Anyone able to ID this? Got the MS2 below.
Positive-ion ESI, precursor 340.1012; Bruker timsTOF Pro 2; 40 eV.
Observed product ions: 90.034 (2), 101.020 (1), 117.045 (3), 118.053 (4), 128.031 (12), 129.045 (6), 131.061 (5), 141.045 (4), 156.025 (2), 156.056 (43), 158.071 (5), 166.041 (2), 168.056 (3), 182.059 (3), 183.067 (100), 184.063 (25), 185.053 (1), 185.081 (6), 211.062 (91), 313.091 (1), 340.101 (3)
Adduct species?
[M+H]+
Elemental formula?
C17H11F2N5O
Proper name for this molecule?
3-(5-amino-4-cyano-1H-pyrazol-1-yl)-N-(3,4-difluorophenyl)benzamide
Suggested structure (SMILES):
N#Cc1cnn(-c2cccc(C(=O)Nc3ccc(F)c(F)c3)c2)c1N
